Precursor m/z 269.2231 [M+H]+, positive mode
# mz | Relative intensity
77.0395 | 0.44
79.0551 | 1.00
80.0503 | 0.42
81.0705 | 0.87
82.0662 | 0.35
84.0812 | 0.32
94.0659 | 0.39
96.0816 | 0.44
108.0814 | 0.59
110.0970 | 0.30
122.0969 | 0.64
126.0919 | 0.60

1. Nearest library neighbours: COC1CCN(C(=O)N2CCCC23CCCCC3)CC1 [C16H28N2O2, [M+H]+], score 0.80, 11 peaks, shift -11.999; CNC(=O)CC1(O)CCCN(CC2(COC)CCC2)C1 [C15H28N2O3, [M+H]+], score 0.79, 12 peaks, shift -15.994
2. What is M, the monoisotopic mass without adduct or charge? 268.2151
3. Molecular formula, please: C15H28N2O2
4. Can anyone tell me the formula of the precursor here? C15H29N2O2+
5. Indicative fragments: 84.0812 = tetrahydropyridinium (piperidine type)
6. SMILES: NC(=O)CC1CCCN(CC(O)CC2CCCC2)C1
7. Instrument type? Bruker timsTOF Pro 2
8. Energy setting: 60 eV
9. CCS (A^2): 171.7
